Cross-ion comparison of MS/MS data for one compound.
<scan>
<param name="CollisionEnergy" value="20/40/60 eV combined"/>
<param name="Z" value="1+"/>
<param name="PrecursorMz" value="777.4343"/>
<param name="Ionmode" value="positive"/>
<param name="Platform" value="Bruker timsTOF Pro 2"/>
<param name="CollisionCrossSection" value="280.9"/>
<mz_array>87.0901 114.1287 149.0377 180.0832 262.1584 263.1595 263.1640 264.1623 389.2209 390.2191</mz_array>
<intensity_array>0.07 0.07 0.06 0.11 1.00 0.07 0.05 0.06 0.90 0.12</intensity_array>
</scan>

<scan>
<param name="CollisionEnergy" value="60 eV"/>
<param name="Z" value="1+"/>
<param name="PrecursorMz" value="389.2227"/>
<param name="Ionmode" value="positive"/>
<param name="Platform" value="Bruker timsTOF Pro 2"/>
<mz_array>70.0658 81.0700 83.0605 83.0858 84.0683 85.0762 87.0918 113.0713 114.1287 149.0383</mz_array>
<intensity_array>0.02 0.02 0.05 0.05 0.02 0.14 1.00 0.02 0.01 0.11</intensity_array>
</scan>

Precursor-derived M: 388.2135 from 777.4343 as [2M+H]+; 388.2154 from 389.2227 as [M+H]+.
FORMULA: C17H32N4O4S
FRAGMENTS: from the [2M+H]+ precursor, 262.1584 C11H24N3O2S+, 149.0377 C4H9N2O2S+, 114.1287 C7H16N+, 87.0901 C4H11N2+
SMILES: CN(C1CCCCC1)S(=O)(=O)N1CCN(C(=O)NC2CCOCC2)CC1
